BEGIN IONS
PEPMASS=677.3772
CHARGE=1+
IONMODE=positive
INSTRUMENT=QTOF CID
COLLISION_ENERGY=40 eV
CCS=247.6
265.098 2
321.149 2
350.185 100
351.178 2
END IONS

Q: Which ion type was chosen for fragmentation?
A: [2M+Na]+
Q: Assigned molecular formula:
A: C19H25N3O2
Q: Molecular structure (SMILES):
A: C1CN(C)C2CN(C(=O)Cc3c[nH]c4cccc(OCC)c34)CC12
